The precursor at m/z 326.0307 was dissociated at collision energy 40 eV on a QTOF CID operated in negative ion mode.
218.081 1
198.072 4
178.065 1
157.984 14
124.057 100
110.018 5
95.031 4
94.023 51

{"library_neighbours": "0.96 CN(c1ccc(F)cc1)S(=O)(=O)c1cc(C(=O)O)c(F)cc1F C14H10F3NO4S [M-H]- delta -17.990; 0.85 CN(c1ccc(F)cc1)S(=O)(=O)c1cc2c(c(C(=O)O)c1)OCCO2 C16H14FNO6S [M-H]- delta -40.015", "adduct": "[M-H]-", "neutral_mass": "327.0377", "formula": "C14H11F2NO4S", "fragments": "157.984 C6H3FO2S-; 124.057 C7H7FN-; 110.018 C6H3FO-; 95.031 C6H4F-", "smiles": "CN(c1ccccc1F)S(=O)(=O)c1cc(C(=O)O)ccc1F"}
